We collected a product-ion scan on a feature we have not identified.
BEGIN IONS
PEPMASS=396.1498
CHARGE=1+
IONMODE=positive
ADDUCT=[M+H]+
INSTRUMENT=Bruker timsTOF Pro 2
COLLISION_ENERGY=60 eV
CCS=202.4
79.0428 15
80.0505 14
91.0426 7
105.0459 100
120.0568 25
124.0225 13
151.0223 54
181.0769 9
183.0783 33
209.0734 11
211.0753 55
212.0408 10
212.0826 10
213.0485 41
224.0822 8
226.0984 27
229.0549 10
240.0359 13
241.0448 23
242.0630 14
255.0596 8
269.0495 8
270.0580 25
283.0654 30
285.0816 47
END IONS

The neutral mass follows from [M+H]+ as 396.1498 - 1.0073 = 395.1425 Da.
Candidate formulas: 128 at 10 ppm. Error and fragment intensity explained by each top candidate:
C18H26N3O3PS -1.8 ppm, 100%
C11H23FN9O2PS +2.1 ppm, 100%
C20H21N5O2S +2.3 ppm, 100%
Rather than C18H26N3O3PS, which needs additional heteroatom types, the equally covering C20H21N5O2S is selected (+2.3 ppm, RDBE 13).
Product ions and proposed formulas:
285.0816 C14H13N4OS+, loss of C6H9NO
283.0654 C14H11N4OS+, loss of C6H11NO
255.0596 C14H11N2OS+, loss of C6H11N3O
241.0448 C13H9N2OS+, loss of C7H13N3O
240.0359 C11H6N5S+, loss of C9H16O2
229.0549 C11H9N4S+, loss of C9H13NO2
124.0225 C6H6NS+, loss of C14H16N4O2
80.0505 C5H6N+, loss of C15H16N4O2S
79.0428 C5H5N+, loss of C15H17N4O2S
Fragments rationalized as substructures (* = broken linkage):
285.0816 *Sc1nnc(-c2ccncc2)n1-c1ccc(OC)cc1
283.0654 *Sc1nnc(-c2ccncc2)n1-c1ccc(OC)cc1
80.0505 *c1ccncc1
79.0428 *c1ccncc1
The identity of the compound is COc1ccc(-n2c(SC3CCCCNC3=O)nnc2-c2ccncc2)cc1, formula C20H21N5O2S.
